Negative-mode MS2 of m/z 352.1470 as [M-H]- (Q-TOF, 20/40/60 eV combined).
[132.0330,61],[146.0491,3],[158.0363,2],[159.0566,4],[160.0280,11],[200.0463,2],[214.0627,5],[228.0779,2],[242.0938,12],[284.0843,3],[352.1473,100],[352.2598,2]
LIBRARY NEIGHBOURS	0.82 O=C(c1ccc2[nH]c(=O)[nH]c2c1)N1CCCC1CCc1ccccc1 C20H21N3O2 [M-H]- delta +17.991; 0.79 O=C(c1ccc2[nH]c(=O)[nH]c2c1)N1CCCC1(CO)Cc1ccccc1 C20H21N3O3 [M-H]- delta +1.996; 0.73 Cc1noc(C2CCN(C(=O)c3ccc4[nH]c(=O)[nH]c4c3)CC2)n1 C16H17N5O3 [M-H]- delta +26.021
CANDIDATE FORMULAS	C20H20FN3O2 (+0.9 ppm), C14H26Cl2FN5 (-1.8 ppm), C15H20F5N3O (+4.6 ppm), C13H25F2N5S2 (+6.6 ppm); 52 CHNOPSFCl formulas within 10 ppm
FORMULA	C20H20FN3O2
PRECURSOR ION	C20H19FN3O2-
GROUPS	amide, benzene ring, imidazole, aryl fluoride
SMILES	O=C(c1ccc2[nH]c(=O)[nH]c2c1)N(Cc1cccc(F)c1)C1CCCC1
NAME	N-cyclopentyl-N-[(3-fluorophenyl)methyl]-2-oxo-2,3-dihydro-1H-1,3-benzodiazole-5-carboxamide
